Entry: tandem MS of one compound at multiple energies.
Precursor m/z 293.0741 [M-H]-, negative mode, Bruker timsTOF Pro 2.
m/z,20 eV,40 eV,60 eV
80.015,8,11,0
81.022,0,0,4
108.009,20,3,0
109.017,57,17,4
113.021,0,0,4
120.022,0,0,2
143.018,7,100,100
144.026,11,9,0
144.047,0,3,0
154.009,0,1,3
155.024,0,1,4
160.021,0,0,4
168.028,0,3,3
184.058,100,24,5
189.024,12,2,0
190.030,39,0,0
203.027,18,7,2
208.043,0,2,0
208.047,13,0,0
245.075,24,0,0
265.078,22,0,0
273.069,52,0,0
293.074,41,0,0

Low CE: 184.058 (C9H8F2NO-) most intense. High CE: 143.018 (C6H3F2NO-) most intense.
Key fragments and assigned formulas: 273.069 C14H10FN2O3-; 265.078 C13H11F2N2O2-; 208.047 C10H6F2N2O-; 203.027 C10H4FN2O2-; 190.030 C10H5FNO2-; 184.058 C9H8F2NO-; 144.026 C9H3FN-; 143.018 C6H3F2NO-. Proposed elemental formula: C14H12F2N2O3. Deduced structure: CC1CN(C(=O)Cc2ccon2)c2cc(F)c(F)cc2O1. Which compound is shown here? 1-(6,7-difluoro-2-methyl-3,4-dihydro-2H-1,4-benzoxazin-4-yl)-2-(1,2-oxazol-3-yl)ethan-1-one.
